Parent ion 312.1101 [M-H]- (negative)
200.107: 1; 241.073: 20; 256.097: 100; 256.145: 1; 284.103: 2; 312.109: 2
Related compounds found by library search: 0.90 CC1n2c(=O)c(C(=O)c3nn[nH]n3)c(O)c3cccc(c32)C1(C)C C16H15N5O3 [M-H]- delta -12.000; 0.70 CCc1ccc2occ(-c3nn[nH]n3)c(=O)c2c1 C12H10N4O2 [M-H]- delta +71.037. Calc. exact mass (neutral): 313.1175. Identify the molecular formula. C15H15N5O3. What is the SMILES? CC(C)c1ccc2c(c1)c(O)c(C(=O)c1nn[nH]n1)c(=O)n2C. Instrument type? Orbitrap ID-X. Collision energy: NCE 20%.
